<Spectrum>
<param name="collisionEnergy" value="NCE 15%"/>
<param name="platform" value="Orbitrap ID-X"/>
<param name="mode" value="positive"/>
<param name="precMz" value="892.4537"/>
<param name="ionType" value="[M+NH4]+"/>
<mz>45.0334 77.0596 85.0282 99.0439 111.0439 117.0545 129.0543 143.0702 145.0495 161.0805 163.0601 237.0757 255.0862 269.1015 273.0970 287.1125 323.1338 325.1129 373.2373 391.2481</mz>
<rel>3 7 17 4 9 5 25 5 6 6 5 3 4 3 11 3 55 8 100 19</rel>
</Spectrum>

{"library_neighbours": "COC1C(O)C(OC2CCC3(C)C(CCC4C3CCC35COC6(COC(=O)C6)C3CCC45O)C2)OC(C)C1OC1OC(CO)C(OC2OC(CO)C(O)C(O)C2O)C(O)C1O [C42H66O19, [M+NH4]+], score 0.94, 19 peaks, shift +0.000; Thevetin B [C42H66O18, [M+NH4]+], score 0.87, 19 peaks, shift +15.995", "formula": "C42H66O19", "precursor_ion": "C42H70NO19+", "fragments": "391.2481 C23H35O5+; 373.2373 C23H33O4+; 325.1129 C12H21O10+; 129.0543 C6H9O3+; 85.0282 C4H5O2+", "class": "Organooxygen compounds / Carbohydrates and carbohydrate conjugates", "smiles": "COC1C(O)C(OC2CCC3(C)C(CCC45CCC6C7(COC(=O)C7)OC4(O)C6(C)CCC35)C2)OC(C)C1OC1OC(CO)C(OC2OC(CO)C(O)C(O)C2O)C(O)C1O"}
